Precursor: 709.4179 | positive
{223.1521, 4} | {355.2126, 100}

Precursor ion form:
[2M+H]+
Exact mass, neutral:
354.2056
What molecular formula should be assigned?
C20H26N4O2
Annotate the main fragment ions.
355.2126 C20H27N4O2+
Instrument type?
Bruker timsTOF Pro 2
Which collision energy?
20 eV
Collision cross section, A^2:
261.2
